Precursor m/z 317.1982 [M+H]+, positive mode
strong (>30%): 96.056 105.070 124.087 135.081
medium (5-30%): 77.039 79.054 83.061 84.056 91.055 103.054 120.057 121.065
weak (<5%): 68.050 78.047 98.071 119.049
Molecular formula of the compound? C17H24N4O2. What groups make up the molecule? amide, methoxy, benzene ring. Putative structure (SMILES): c1cc(OC)cc(C(C)CC(=O)NC(CC)c2nc(C)n[nH]2)c1. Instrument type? Bruker timsTOF Pro 2. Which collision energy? 60 eV. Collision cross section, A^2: 172.3.
